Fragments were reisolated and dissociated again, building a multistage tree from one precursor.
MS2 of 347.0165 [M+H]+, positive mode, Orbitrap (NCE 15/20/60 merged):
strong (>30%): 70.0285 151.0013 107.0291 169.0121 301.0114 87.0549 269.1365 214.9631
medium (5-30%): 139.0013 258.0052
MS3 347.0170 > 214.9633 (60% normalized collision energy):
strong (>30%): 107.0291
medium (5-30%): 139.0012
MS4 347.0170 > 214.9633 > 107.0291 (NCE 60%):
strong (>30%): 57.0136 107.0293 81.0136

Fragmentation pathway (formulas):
C12H12FN2O5S2+ -(C4H8N2O3)-> C8H4FO2S2+
{"formula": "C12H11FN2O5S2", "smiles": "NC(=O)CC(NS(=O)(=O)c1cc2cc(F)ccc2s1)C(=O)O"}
